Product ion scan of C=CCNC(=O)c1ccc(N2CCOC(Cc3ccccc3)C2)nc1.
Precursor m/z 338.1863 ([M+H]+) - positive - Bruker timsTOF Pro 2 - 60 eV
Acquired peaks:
mzs <- c(78.0348, 91.0550, 115.0548, 117.0708, 119.0611, 120.0683, 146.0716, 149.0712)
intensities <- c(20, 100, 36, 18, 45, 38, 18, 18)
CCS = 185.8
